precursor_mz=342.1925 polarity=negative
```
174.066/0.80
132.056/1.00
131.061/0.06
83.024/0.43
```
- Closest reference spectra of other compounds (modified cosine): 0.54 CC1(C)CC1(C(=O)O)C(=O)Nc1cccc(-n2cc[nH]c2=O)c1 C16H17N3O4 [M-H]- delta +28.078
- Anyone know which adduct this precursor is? [M-H]-
- Write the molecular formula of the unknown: C18H25N5O2
- Major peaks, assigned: 174.066 C9H8N3O-; 132.056 C7H6N3-; 83.024 C3H3N2O-
- Can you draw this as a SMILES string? Cc1nc(-c2cccc(NC(=O)NCCC3CCN(C)CC3)c2)no1
- Which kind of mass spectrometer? Orbitrap ID-X
- Energy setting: 30% (normalized)
